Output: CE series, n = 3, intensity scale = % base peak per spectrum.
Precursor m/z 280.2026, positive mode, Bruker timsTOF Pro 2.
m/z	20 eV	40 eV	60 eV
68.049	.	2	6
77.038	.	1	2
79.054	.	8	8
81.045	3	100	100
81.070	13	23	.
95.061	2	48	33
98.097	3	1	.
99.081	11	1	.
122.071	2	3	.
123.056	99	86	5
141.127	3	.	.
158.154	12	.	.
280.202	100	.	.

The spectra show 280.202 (C15H26N3O2+) as the strongest signal at low energy, with 81.045 (C4H5N2+) taking its place at high energy.
Ion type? [M+H]+. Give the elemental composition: C15H25N3O2. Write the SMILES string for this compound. CC(C)OC1CC(NC(=O)CCc2c[nH]cn2)C1(C)C.
